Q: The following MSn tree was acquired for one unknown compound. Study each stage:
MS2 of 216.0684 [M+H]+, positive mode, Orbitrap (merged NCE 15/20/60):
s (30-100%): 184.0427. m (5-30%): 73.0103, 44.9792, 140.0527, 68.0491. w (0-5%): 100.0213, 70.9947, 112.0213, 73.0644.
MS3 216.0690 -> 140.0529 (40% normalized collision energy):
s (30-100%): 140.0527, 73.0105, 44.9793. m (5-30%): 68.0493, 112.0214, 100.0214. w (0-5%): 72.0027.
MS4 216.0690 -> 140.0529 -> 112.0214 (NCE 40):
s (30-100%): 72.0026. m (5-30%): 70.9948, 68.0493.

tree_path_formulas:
C9H14NO3S+ -(C2H4O3)-> C7H10NS+ -(C2H4)-> C5H6NS+
formula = C9H13NO3S
smiles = COC(C)(C)c1nc(C)c(C(=O)O)s1
name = 2-(2-methoxypropan-2-yl)-4-methyl-1,3-thiazole-5-carboxylic acid
